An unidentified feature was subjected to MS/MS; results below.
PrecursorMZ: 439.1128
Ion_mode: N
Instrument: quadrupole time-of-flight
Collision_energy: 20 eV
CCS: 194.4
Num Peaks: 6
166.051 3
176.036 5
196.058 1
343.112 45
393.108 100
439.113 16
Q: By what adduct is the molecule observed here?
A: [M+HCOO]-
Q: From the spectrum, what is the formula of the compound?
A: C19H17F3N2O4
Q: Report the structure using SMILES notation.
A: C1Cc2cc(F)ccc2C1NC(=O)NCc1cc2c(cc1OC(F)F)OCO2
